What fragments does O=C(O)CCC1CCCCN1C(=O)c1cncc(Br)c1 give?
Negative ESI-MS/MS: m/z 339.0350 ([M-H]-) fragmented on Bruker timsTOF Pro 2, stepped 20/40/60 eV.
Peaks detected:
78.9194;54 <Br->|155.9451;20 <C5H3BrN->|295.0460;39 <C13H16BrN2O->|339.0358;100 <C14H16BrN2O3->
Collision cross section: 170.1
